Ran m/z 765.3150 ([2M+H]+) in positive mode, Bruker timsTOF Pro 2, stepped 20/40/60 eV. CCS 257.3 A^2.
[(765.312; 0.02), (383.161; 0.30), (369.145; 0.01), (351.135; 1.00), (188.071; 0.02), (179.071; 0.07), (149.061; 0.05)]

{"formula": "C21H22N2O5", "precursor_ion": "C42H45N4O10+", "groups": "ester; amide; lactam; methoxy; benzene ring", "name": "methyl 2-methoxy-5-({[3-(2-oxopyrrolidin-1-yl)phenyl]formamido}methyl)benzoate", "smiles": "COC(=O)c1cc(CNC(=O)c2cccc(N3CCCC3=O)c2)ccc1OC"}
